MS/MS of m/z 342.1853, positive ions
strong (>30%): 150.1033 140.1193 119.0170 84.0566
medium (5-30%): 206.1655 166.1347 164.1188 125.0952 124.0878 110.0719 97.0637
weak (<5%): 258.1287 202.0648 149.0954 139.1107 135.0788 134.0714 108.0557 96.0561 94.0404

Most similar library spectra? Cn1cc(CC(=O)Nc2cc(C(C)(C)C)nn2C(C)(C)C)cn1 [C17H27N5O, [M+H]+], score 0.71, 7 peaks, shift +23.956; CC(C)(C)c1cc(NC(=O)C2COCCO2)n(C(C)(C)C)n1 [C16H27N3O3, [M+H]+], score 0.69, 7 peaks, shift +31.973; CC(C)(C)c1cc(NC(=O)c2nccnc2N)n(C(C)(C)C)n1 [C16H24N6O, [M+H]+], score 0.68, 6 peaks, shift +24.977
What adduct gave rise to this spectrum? [M+H]+
Formulas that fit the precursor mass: C16H27N3O3S (+2.1 ppm), C14H32NO4PS (-2.8 ppm), C15H32ClNO3S (-3.3 ppm), C12H27N3O8 (-5.3 ppm), C17H28NO4P (+7.1 ppm); 41 CHNOPSFCl formulas within 10 ppm
Formula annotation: C16H27N3O3S
Which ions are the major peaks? 150.1033 C8H12N3+; 140.1193 C7H14N3+; 119.0170 C4H7O2S+
m/z 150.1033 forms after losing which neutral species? C8H16O3S
Groups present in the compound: amide, sulfone, pyrazole
Structure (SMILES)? CC(C)CC(=O)Nc1cc(C(C)(C)C)nn1C1CCS(=O)(=O)C1
Which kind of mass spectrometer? Bruker timsTOF Pro 2
Collision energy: 60 eV
Collision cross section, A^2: 183.9
